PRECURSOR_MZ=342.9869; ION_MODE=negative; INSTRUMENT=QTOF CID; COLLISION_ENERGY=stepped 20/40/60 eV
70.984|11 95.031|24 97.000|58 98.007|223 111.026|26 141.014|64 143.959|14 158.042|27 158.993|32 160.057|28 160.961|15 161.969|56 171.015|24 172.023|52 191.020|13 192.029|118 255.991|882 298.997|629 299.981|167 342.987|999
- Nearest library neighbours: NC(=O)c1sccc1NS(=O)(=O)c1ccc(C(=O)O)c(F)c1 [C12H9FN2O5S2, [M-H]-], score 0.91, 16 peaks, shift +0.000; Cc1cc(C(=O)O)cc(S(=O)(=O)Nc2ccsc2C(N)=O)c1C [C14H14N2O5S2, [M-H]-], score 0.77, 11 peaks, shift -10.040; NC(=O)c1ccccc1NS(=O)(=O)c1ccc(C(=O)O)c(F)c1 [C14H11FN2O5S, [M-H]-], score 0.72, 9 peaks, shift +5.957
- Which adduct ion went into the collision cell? [M-H]-
- Neutral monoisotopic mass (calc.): 343.9937
- Formula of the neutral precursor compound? C12H9FN2O5S2
- Compute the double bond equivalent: 9
- Which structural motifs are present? carboxylic acid; amide; sulfonamide; benzene ring; thiophene; aryl fluoride
- Elucidated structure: NC(=O)c1sccc1NS(=O)(=O)c1cc(F)cc(C(=O)O)c1
